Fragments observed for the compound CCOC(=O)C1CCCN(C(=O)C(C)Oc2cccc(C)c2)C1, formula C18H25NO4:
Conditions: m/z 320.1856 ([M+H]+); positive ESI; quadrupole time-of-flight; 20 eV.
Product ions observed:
135.0810 = 52 = C9H11O+; 156.1023 = 24 = C8H14NO2+; 158.1182 = 46 = C8H16NO2+; 166.0869 = 76 = C9H12NO2+; 184.1338 = 42 = C10H18NO2+; 212.1286 = 40 = C11H18NO3+; 274.1437 = 15 = C16H20NO3+; 320.1862 = 100 = C18H26NO4+
Collision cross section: 176.2
